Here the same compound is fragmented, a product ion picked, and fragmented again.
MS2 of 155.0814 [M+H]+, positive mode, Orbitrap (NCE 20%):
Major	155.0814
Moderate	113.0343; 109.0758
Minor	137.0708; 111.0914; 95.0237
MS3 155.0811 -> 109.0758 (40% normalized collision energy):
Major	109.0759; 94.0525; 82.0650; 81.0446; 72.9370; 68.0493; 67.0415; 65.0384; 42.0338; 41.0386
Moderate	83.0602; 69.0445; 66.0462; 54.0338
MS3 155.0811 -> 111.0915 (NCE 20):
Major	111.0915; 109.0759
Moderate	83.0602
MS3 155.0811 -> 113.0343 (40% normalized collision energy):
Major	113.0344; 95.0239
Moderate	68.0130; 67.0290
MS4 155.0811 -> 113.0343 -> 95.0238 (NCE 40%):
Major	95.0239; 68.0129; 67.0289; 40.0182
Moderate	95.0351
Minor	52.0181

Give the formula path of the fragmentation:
C7H11N2O2+ -(CH2O2)-> C6H9N2+
C7H11N2O2+ -(CO2)-> C6H11N2+
C7H11N2O2+ -(C3H6)-> C4H5N2O2+ -(H2O)-> C4H3N2O+
FORMULA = C7H10N2O2
SMILES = CC(C)n1cnc(C(=O)O)c1
